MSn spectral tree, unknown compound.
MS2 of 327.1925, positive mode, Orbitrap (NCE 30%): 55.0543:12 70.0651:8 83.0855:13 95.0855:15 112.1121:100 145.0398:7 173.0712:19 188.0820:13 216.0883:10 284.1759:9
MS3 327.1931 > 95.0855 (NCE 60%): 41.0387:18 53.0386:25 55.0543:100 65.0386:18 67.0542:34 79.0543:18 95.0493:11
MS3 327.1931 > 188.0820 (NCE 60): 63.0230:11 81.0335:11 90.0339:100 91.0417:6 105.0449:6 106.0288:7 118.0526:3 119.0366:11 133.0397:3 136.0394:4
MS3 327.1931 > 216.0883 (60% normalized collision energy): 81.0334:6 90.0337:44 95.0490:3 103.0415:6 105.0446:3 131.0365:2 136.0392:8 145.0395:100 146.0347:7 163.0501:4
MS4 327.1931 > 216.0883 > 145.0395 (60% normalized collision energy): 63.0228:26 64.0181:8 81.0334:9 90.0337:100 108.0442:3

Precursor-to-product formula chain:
C17H23N6O+ -(C10H12N6O)-> C7H11+
C17H23N6O+ -(C7H13N)-> C10H10N5O+ -(C2H5N3)-> C8H5N2O+
- Precursor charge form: [M+H]+
- What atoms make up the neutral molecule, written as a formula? C17H22N6O
- Structure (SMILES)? CCn1nnnc1-c1cccc(NC(=O)N2CCC(C3CC3)C2)c1
